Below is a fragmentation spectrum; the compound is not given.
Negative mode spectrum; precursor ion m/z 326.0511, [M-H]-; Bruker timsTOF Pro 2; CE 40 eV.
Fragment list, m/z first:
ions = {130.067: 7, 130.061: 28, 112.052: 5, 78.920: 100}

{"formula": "C13H18BrN3O2", "smiles": "CC(Cc1ccc(Br)cc1)NC(=O)CNC(=O)CN"}
